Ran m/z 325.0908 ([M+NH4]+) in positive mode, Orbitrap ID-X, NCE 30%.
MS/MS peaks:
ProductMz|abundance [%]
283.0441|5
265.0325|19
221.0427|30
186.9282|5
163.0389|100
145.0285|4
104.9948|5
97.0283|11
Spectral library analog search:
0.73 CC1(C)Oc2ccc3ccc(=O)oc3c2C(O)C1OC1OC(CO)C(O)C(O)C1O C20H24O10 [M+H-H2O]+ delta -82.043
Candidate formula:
C9H14N3O7P
Formula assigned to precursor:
C9H18N4O7P+
Peak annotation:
97.0283 C5H5O2+
Likely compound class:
Nucleosides, nucleotides, and analogues / Pyrimidine nucleotides
Connectivity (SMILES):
O=P(O)(O)OCC1OC(n2ccc(N)nc2=O)CC1O
Can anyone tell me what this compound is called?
[(2R,3S,5R)-3-hydroxy-5-(2-hydroxy-4-iminopyrimidin-1-yl)oxolan-2-yl]methyl dihydrogen phosphate
Most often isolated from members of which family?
Enterobacteriaceae
